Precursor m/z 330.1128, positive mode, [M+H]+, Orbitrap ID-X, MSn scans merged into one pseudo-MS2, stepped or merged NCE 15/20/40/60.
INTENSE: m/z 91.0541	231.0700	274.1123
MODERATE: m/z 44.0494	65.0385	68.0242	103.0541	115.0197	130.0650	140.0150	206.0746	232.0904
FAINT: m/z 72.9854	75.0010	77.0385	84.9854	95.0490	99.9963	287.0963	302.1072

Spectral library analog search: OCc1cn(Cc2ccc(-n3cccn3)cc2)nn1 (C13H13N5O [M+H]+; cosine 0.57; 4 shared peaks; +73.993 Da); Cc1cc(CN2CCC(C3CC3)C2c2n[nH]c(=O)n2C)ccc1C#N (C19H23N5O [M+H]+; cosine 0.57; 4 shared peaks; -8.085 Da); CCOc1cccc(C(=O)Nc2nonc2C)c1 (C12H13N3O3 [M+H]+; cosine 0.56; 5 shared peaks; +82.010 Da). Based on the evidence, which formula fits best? C14H15N7OS. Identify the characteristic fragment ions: 91.0541 = benzyl/tropylium, 77.0385 = phenyl. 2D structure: CC(C(=O)Nc1nnc(CCc2ccccc2)s1)n1cnnn1.
